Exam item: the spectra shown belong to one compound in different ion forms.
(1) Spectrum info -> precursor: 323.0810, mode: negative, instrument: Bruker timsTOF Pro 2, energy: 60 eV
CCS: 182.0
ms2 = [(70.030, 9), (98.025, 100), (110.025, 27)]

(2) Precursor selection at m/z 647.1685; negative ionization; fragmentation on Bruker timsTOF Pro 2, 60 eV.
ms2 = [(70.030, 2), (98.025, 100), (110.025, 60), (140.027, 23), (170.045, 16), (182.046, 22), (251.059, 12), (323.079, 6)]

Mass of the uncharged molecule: 324.0883 from 323.0810 as [M-H]-, 324.0879 from 647.1685 as [2M-H]-.
- So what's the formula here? C15H17ClN2O4
- Peak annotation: from the [M-H]- precursor, 110.025 C5H4NO2-; 98.025 C4H4NO2-; 70.030 C3H4NO-
- Predicted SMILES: Cc1ccc(Cl)cc1N1CC(C(=O)NCCC(=O)O)CC1=O
- Which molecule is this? 3-{[1-(5-chloro-2-methylphenyl)-5-oxopyrrolidin-3-yl]formamido}propanoic acid
